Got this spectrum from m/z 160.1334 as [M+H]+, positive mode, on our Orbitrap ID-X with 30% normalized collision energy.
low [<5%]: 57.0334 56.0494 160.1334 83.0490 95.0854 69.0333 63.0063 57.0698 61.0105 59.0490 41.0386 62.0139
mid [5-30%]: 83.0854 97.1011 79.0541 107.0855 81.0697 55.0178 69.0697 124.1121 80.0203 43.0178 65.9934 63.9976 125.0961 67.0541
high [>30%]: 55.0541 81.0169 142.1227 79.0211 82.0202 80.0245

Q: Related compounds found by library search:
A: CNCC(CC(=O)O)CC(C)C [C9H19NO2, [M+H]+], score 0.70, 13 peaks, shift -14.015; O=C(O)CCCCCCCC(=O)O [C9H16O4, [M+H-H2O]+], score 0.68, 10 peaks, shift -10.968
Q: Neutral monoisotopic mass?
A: 159.1259
Q: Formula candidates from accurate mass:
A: C8H17NO2 (+1.2 ppm)
Q: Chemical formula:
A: C8H17NO2
Q: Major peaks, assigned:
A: 142.1227 C8H16NO+, 107.0855 C8H11+, 97.1011 C7H13+, 83.0854 C6H11+, 81.0697 C6H9+, 79.0541 C6H7+, 55.0541 C4H7+, 55.0178 C3H3O+
Q: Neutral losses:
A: H2O (water) to 142.1227
Q: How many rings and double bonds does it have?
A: 1
Q: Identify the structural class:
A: Lipids and lipid-like molecules > Fatty Acyls > Fatty acids and conjugates
Q: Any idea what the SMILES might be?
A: NCCCCCCCC(=O)O
Q: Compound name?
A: 8-Aminooctanoic acid
